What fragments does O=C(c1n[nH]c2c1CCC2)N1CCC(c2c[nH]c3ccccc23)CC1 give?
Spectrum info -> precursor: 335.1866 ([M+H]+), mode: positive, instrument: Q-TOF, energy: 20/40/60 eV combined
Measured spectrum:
peak(77.0386, 6)
peak(84.0809, 5)
peak(135.0556, 100)
peak(201.1384, 7)
peak(218.1288, 4)
peak(335.1870, 53)
CCS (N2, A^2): 186.4
